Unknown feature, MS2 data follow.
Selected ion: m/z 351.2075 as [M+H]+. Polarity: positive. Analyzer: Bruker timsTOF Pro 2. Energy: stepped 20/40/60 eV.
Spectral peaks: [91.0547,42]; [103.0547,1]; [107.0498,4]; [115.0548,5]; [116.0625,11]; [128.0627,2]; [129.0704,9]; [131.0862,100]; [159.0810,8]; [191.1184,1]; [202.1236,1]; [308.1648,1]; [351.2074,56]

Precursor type [M+H]+; M(neutral) = 351.2075 - 1.0073 = 350.2002 Da.
We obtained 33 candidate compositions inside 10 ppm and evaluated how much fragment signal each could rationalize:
C22H26N2O2 +2.3 ppm, 100%
C17H27ClN6 +4.7 ppm, 100%
C15H23FN8O +6.7 ppm, 100%
Explained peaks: C22H26N2O2 ties C17H27ClN6. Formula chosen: C22H26N2O2 (+2.3 ppm, RDBE 11).
Assigned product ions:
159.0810 C11H11O+, loss of C11H16N2O
131.0862 C10H11+, loss of C12H16N2O2
129.0704 C10H9+, loss of C12H18N2O2
116.0625 C9H8+, loss of C13H19N2O2
115.0548 C9H7+, loss of C13H20N2O2
107.0498 C7H7O+, loss of C15H20N2O
91.0547 C7H7+, loss of C15H20N2O2; benzyl/tropylium
Candidate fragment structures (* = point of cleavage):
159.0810 *C(=O)C1(c2ccccc2C)CC1
131.0862 *C1(c2ccccc2C)CC1
129.0704 *C1(c2ccccc2C)CC1
116.0625 *c1ccccc1C1(*)CC1
The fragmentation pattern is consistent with Cc1ccccc1C1(C(=O)N2CCN(Cc3cccc(O)c3)CC2)CC1, formula C22H26N2O2.
